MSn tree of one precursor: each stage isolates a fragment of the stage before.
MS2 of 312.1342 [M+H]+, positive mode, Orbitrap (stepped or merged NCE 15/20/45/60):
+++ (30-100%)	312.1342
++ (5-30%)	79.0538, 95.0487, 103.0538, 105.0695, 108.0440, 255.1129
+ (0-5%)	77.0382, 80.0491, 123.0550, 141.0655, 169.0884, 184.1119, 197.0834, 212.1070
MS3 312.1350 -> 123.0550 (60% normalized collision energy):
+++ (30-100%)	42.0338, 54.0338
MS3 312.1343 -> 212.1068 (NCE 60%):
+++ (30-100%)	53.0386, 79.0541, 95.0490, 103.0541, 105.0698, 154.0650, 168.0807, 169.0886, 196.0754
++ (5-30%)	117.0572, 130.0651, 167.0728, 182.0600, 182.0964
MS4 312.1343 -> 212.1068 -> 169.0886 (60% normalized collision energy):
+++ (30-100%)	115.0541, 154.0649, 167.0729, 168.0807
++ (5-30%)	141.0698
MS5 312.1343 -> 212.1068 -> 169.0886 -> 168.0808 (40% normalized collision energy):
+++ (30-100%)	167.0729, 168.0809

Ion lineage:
C17H18N3O3+ -(C11H11NO2)-> C6H7N2O+
C17H18N3O3+ -(C3H4N2O2)-> C14H14NO+ -(C2H3O)-> C12H11N+ -(H)-> C12H10N+
- Molecular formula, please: C17H17N3O3
- Proposed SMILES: Cc1ccc(C)c(Oc2ccc(CN3C(=O)CNC3=O)cn2)c1
